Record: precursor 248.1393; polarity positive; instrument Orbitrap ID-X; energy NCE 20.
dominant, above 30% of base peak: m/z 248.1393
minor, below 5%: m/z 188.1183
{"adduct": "[M+H]+", "neutral_mass": "247.1321", "candidate_formulas": "C13H17N3O2 (-0.2 ppm), C8H18ClN7 (+3.2 ppm), C10H18FN3O3 (-4.8 ppm)", "formula": "C13H17N3O2", "smiles": "Cc1nc2c(c(C)nn2C)c(C)c1CCC(=O)O"}
